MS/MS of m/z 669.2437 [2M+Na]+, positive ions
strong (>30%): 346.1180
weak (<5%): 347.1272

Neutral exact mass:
323.1270
What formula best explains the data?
C18H17N3O3
Which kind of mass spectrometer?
Bruker timsTOF Pro 2
Energy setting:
20 eV
CCS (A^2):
241.8
